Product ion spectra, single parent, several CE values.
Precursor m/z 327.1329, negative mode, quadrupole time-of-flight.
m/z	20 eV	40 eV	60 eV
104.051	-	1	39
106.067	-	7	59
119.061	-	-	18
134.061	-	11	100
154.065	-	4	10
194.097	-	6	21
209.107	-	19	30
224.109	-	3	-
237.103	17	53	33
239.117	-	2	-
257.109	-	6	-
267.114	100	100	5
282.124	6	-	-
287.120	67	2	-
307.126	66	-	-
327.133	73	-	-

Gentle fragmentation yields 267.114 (C16H15N2O2-) as the main ion, while stronger fragmentation makes 134.061 (C8H8NO-) the main ion.
- Precursor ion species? [M-H]-
- Determine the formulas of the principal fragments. 307.126 C16H17F2N2O2-; 287.120 C16H16FN2O2-; 267.114 C16H15N2O2-; 209.107 C14H13N2-; 134.061 C8H8NO-; 119.061 C7H7N2-; 104.051 C7H6N-
- Chemical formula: C16H19F3N2O2
- Proposed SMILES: O=C(Nc1cnc2c(c1)COCC2)C1CCCCC1C(F)(F)F
